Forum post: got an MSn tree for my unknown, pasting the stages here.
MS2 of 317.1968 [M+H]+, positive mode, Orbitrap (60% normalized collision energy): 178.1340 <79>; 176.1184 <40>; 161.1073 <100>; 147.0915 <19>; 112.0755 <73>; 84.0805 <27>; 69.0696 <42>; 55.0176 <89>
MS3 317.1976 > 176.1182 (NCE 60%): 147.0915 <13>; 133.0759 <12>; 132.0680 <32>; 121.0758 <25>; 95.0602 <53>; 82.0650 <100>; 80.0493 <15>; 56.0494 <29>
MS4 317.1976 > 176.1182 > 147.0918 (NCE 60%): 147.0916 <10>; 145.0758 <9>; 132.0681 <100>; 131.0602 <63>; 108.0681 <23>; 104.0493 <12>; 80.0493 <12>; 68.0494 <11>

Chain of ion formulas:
C17H25N4O2+ -(C7H11NO2)-> C10H14N3+ -(CH3N)-> C9H11N2+
Question: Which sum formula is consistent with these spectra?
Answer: C17H24N4O2
Question: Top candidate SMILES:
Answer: Cc1ccnc(C2CCN(C(=O)C3(C)CCC(=O)NC3)CC2)n1
Question: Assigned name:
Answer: 5-methyl-5-[4-(4-methylpyrimidin-2-yl)piperidine-1-carbonyl]piperidin-2-one
